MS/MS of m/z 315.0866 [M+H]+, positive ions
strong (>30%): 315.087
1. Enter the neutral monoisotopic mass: 314.0790
2. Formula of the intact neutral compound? C17H14O6
3. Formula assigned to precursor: C17H15O6+
4. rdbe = 11
5. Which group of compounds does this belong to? Isoflavonoids / O-methylated isoflavonoids
6. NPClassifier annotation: Shikimates and Phenylpropanoids / Isoflavonoids / Isoflavones
7. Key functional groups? phenol; methoxy; benzene ring
8. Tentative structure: c1(O)cc2occ(-c3ccc(OC)c(O)c3)c(=O)c2cc1OC
9. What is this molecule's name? Odoratin
10. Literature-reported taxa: Dipteryx odorata, Astragalus mongholicus and others
11. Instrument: Orbitrap ID-X
12. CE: NCE 20%
